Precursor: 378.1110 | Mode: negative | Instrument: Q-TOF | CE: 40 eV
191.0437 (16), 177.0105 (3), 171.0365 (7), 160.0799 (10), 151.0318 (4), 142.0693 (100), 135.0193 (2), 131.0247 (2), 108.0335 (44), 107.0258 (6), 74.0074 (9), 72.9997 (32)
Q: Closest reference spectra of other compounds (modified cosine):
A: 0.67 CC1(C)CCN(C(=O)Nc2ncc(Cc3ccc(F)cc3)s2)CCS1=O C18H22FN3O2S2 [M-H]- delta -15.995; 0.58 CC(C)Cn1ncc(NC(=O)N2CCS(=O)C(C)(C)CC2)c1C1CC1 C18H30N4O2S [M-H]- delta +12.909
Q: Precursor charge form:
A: [M-H]-
Q: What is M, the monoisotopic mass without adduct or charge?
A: 379.1177
Q: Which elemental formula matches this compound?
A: C15H20F3N3O3S
Q: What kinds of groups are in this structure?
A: urea, pyridine, trifluoromethyl
Q: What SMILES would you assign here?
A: CC1(C)CCN(C(=O)Nc2ccc(OCC(F)(F)F)nc2)CCS1=O
